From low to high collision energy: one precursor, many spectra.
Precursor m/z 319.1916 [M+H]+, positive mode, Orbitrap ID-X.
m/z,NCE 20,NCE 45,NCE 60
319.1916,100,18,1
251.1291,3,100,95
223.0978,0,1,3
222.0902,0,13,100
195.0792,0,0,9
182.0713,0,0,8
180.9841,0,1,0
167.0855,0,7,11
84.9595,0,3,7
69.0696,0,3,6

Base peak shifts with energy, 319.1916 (C20H23N4+) first, then 222.0902 (C13H10N4+) at the top of the ramp.
Formula	C20H22N4
Smiles	CCCc1cc(NC2CCCC2)n2c(nc3ccccc32)c1C#N
